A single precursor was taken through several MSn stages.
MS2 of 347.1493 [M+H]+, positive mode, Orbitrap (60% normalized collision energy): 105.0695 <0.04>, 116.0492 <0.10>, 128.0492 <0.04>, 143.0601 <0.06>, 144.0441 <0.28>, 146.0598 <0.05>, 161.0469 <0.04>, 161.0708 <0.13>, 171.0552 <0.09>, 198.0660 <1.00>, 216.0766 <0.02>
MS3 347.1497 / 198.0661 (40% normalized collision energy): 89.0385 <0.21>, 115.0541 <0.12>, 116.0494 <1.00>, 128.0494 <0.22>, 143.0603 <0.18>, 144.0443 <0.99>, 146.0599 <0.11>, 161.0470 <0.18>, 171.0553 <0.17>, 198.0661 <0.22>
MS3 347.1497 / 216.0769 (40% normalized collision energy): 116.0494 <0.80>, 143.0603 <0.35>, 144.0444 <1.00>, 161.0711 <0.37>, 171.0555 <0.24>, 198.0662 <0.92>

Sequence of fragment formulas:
C20H19N4O2+, minus C9H11NO gives C11H8N3O+
- From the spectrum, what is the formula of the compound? C20H18N4O2
- 2D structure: O=C(Cn1c(-c2nnco2)cc2ccccc21)NCCc1ccccc1
